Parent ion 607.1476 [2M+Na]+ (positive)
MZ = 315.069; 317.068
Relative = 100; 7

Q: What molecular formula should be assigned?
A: C13H13FN4OS
Q: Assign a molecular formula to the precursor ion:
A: C26H26F2N8NaO2S2+
Q: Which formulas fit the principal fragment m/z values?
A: 315.069 C13H13FN4NaOS+
Q: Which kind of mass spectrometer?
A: Bruker timsTOF Pro 2
Q: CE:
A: 20/40/60 eV combined
Q: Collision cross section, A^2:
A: 245.3
